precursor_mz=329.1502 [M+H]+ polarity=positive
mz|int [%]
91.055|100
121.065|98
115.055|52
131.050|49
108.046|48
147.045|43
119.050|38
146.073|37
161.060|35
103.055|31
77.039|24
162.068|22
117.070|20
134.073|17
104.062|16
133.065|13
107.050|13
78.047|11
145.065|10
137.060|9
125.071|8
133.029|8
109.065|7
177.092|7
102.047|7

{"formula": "C18H20N2O4", "rdbe": "10", "smiles": "COc1ccc(OC)c(C2CC2C(=O)NCc2cc(=O)cc[nH]2)c1", "instrument": "Bruker timsTOF Pro 2", "collision_energy": "60 eV", "ccs": "186.2"}
